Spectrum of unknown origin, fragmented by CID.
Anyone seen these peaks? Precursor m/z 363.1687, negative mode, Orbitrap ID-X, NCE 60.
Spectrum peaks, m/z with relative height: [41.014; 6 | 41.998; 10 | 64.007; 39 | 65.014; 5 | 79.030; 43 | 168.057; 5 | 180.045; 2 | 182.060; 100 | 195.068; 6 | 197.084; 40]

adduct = [M-H]-
fragments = 197.084 C11H9N4-; 64.007 C3N2-; 41.998 CNO-
diagnostic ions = 41.998 = cyanate
formula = C18H20N8O
smiles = n1c(-c2ccccc2)c2c(NC(=O)c3nnn(C(C)C)c3C)[nH]nc2n1C
